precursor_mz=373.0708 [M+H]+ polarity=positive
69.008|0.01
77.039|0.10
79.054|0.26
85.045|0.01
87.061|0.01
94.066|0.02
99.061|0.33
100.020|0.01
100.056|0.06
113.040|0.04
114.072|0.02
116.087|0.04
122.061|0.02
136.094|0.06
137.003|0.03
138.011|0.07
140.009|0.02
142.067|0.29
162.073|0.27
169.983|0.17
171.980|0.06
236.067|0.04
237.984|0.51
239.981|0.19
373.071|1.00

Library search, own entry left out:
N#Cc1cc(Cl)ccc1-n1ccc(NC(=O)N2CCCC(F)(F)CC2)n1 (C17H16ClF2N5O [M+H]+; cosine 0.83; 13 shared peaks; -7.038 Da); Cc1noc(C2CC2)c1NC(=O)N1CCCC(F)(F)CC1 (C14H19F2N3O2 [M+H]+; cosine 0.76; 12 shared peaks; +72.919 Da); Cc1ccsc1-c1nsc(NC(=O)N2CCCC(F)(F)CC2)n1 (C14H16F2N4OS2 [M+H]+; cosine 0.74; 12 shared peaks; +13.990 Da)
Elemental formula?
C15H15ClF2N4OS
Ring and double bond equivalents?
9
Please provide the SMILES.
O=C(Nc1nc(-c2ccccc2Cl)ns1)N1CCCC(F)(F)CC1
Putative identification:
N-[3-(2-chlorophenyl)-1,2,4-thiadiazol-5-yl]-4,4-difluoroazepane-1-carboxamide
MS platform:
Bruker timsTOF Pro 2
Collision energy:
20/40/60 eV combined
Collision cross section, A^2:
183.5
